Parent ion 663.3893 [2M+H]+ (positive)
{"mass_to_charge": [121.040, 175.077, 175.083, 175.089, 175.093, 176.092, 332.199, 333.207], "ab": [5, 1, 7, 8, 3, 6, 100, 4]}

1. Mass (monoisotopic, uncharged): 331.1896
2. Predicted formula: C18H25N3O3
3. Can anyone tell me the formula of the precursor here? C36H51N6O6+
4. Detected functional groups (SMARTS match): amide, alcohol, pyridine
5. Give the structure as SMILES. O=C(NC1CC(O)C12CCOCC2)c1ccc(NCC2CC2)nc1
6. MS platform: Bruker timsTOF Pro 2
7. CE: 40 eV
8. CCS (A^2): 275.1
